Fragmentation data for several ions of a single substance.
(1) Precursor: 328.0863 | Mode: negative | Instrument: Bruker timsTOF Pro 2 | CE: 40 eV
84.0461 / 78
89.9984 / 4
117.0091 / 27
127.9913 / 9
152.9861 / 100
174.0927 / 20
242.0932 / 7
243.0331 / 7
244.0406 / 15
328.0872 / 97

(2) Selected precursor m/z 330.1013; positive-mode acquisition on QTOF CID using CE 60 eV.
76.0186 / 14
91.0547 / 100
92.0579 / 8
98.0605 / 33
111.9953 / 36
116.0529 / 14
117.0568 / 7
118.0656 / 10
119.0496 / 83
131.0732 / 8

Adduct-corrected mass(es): 329.0936 from 328.0863 as [M-H]-, 329.0940 from 330.1013 as [M+H]+.
{"formula": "C17H16ClN3O2", "fragments": "from the [M+H]+ precursor, 119.0496 C8H7O+, 111.9953 C5H3ClN+, 98.0605 C5H8NO+, 91.0547 C7H7+, 76.0186 C5H2N+", "smiles": "O=C(Nc1ccc(Cl)cn1)c1cccc(CN2CCCC2=O)c1", "name": "N-(5-chloropyridin-2-yl)-3-[(2-oxopyrrolidin-1-yl)methyl]benzamide"}
